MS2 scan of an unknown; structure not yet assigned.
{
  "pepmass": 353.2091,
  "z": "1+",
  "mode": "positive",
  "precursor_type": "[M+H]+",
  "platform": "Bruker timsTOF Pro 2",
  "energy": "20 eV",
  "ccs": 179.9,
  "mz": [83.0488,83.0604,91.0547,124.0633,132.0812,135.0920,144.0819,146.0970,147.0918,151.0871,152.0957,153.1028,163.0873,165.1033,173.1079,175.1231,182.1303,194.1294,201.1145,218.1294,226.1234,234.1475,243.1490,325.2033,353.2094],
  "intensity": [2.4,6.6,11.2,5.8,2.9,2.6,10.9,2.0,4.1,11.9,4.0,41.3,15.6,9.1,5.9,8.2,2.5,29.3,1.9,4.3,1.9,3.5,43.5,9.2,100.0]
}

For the [M+H]+ case the neutral comes to 353.2091 - 1.0073 = 352.2018 Da.
Candidates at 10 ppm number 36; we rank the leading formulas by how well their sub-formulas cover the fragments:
C16H25FN6O2 -1.4 ppm, 91%
C19H24N6O +1.9 ppm, 88%
C16H28N6OS -7.7 ppm, 83%
Rather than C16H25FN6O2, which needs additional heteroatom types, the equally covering C19H24N6O is selected (+1.9 ppm, RDBE 11).
Proposed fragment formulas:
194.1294 C10H16N3O+, loss of C9H9N3
165.1033 C9H13N2O+, loss of C10H12N4
163.0873 C9H11N2O+, loss of C10H14N4
153.1028 C8H13N2O+, loss of C11H12N4
151.0871 C8H11N2O+, loss of C11H14N4
147.0918 C9H11N2+, loss of C10H14N4O
91.0547 C7H7+, loss of C12H18N6O; benzyl/tropylium
83.0604 C4H7N2+, loss of C15H18N4O
Which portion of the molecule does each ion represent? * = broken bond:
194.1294 *CNCC1CCOC1c1nccn1C
165.1033 *CC1CCOC1c1nccn1C
163.0873 *CC1CCOC1c1nccn1C
153.1028 *C1CCOC1c1nccn1C
The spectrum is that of [(1-benzyl-1H-1,2,3-triazol-5-yl)methyl]({[(2R,3S)-2-(1-methyl-1H-imidazol-2-yl)oxolan-3-yl]methyl})amine, C19H24N6O, SMILES Cn1ccnc1C1OCCC1CNCc1cnnn1Cc1ccccc1.
Heads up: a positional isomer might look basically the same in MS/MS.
